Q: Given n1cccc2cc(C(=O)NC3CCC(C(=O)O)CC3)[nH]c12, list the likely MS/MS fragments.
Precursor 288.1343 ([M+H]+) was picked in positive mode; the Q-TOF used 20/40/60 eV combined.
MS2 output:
90.034 | 15%
117.045 | 43%
144.056 | 3%
145.040 | 100%
163.051 | 4%
270.124 | 2%
288.135 | 30%
Collision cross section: 176.1
